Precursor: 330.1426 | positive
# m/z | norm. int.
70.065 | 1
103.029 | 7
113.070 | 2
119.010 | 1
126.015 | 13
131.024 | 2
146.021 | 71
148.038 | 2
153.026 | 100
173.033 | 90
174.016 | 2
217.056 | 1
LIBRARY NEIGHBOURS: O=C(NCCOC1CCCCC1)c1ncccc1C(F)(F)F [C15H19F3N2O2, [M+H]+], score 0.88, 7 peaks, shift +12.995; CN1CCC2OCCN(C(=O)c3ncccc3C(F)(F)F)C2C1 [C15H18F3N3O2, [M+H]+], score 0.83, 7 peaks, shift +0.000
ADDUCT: [M+H]+
NEUTRAL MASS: 329.1351
CANDIDATE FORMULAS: C15H18F3N3O2 (+0.6 ppm), C20H21ClFN (+2.0 ppm), C12H28ClN3OS2 (-2.8 ppm), C14H24N3O2PS (+8.0 ppm), C13H26ClFNO3P (+9.2 ppm); 48 CHNOPSFCl formulas within 10 ppm
FORMULA: C15H18F3N3O2
RDBE: 7
GROUPS: amide, lactam, pyridine, piperazine, trifluoromethyl
SMILES: CC(C)CC1C(=O)NCCN1C(=O)c1ncccc1C(F)(F)F
INSTRUMENT: Bruker timsTOF Pro 2
COLLISION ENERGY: 60 eV
CCS: 166.8
